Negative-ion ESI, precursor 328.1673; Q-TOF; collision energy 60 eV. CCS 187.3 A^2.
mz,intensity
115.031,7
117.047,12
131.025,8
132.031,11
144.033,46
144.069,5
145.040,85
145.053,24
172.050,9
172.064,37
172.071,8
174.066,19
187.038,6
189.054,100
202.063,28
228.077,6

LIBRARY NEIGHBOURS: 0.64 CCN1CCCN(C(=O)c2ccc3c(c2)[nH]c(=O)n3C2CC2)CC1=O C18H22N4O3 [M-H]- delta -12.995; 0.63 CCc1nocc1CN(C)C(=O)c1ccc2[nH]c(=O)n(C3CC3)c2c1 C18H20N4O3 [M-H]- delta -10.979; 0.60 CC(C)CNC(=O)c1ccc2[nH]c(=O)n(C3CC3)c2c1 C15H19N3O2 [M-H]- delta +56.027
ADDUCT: [M-H]-
CANDIDATE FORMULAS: C18H23N3O3 (+1.9 ppm), C16H28NO4P (-3.1 ppm), C12H24N7O2P (+5.1 ppm), C13H23F4N3O2 (+5.9 ppm); 35 CHNOPSFCl formulas within 10 ppm
FORMULA: C18H23N3O3
FRAGMENTS: 172.064 C10H8N2O-; 145.040 C8H5N2O-; 144.033 C8H4N2O-
SMILES: CN(C(=O)c1ccc2c(c1)[nH]c(=O)n2C1CC1)C1(C)CCOCC1
